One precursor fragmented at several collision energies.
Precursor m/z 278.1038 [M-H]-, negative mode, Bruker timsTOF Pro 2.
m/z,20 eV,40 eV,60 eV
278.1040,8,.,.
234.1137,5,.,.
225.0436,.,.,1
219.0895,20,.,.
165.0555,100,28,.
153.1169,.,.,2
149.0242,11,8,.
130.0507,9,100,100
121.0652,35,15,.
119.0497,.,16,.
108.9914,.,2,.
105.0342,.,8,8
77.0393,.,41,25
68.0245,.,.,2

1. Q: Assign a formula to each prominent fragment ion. 219.0895 C12H13NO3-; 130.0507 C5H8NO3-; 121.0652 C8H9O-; 119.0497 C8H7O-; 77.0393 C6H5-
2. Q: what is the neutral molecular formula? C14H17NO5
3. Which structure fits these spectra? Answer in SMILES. COC(C(=O)N1CCOCC1C(=O)O)c1ccccc1
